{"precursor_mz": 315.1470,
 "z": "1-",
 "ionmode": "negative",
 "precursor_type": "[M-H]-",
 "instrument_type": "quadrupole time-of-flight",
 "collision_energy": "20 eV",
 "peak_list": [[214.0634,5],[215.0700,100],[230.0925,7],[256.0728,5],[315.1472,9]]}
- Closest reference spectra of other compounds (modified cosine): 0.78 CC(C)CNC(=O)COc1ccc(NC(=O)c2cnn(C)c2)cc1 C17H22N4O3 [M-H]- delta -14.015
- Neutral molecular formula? C16H20N4O3
- Formula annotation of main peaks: 256.0728 C13H10N3O3-; 230.0925 C12H12N3O2-; 214.0634 C11H8N3O2-
- Deduced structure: CC(C)NC(=O)COc1ccc(NC(=O)c2cnn(C)c2)cc1
